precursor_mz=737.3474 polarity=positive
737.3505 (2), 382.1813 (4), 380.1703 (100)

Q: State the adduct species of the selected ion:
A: [2M+Na]+
Q: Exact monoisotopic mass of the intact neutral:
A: 357.1801
Q: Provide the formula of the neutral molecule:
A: C18H23N5O3
Q: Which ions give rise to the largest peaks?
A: 380.1703 C18H23N5NaO3+
Q: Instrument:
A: Bruker timsTOF Pro 2
Q: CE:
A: stepped 20/40/60 eV
Q: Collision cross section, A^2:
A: 273.6
